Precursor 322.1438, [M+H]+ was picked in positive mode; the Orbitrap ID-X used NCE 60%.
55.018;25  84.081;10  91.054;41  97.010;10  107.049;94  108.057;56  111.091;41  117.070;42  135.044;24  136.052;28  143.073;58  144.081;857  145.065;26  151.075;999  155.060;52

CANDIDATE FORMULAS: C20H19NO3 (+0.1 ppm), C15H20ClN5O (+2.8 ppm), C17H20FNO4 (-3.5 ppm); 21 CHNOPSFCl formulas within 5 ppm
FORMULA: C20H19NO3
FRAGMENTS: 151.075 C9H11O2+; 144.081 C10H10N+; 143.073 C10H9N+; 108.057 C7H8O+; 107.049 C7H7O+
GROUPS: amide; methoxy; benzene ring
SMILES: COc1ccc(CC(=O)Nc2cccc3ccccc23)cc1OC
